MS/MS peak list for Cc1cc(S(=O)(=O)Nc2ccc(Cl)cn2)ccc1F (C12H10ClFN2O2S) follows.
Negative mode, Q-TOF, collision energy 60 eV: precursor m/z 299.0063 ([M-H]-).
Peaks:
30-100%:
127.0066 [C5H4ClN2-]
5-30%:
89.0138 [C5HN2-], 124.9909 [C5H2ClN2-]
0-5%:
90.0219 [C5H2N2-], 109.0454 [C7H6F-], 125.0406, 149.0510
CCS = 173.3
